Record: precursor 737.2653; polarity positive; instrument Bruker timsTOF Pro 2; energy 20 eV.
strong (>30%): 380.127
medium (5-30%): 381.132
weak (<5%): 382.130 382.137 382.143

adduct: [2M+Na]+
formula: C20H20FNO4
